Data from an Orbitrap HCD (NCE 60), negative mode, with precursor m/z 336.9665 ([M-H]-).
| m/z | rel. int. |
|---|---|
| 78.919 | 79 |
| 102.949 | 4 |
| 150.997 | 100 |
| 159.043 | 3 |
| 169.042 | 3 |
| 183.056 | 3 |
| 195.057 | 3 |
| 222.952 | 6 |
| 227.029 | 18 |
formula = C13H11BrN2O2S
fragments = 227.029 C12H7N2OS-; 150.997 C6H3N2OS-; 78.919 Br-
diagnostic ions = 78.919 = bromide
groups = amide; benzene ring; thiazole; aryl bromide
smiles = O=C(Nc1nc2c(s1)COCC2)c1ccccc1Br
